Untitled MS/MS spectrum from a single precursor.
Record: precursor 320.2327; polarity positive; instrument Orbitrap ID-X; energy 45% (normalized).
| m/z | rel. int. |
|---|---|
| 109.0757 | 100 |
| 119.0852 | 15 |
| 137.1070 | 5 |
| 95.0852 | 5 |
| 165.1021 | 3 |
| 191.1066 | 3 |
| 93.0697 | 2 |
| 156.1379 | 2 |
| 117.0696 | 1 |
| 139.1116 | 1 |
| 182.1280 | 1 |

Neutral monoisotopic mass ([M+H]+): 320.2327 - 1.0073 = 319.2254 Da
5 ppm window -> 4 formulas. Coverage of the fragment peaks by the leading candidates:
C18H29N3O2 -1.7 ppm, 100%
C11H26FN9O +3.1 ppm, 84%
C11H29N9S -3.9 ppm, 83%
m/z 191.1066 cannot arise from C11H26FN9O, but from C18H29N3O2 it is readily C12H15O2+.
Taking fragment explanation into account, C18H29N3O2 ranks highest (-1.7 ppm; RDBE 6).
Product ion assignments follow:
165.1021 C9H13N2O+, loss of C9H17NO
137.1070 C8H13N2+, loss of C10H17NO2
119.0852 C9H11+, loss of C9H19N3O2
109.0757 C6H9N2+, loss of C12H21NO2
95.0852 C7H11+, loss of C11H19N3O2
Fragmentation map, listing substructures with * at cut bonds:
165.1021 *C(=O)C(C)Cc1c(C)n[nH]c1C
137.1070 *C(C)Cc1c(C)n[nH]c1C
109.0757 *Cc1c(C)n[nH]c1C
Verdict: C1CC2(CCCC2NC(=O)C(C)Cc2c(C)n[nH]c2C)CCO1 (formula C18H29N3O2).
